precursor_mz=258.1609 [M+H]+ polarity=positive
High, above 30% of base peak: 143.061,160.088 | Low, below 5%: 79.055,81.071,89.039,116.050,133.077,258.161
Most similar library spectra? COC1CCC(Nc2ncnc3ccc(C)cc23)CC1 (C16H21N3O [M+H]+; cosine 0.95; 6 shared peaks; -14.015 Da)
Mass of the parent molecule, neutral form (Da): 257.1528
Which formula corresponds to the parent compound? C15H19N3O
What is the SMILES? n1cnc2cc(C)ccc2c1NC1CCC(O)CC1
Exam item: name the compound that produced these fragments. (1r,4r)-4-[(7-methylquinazolin-4-yl)amino]cyclohexan-1-ol
MS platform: Bruker timsTOF Pro 2
Energy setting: 40 eV
CCS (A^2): 164.5
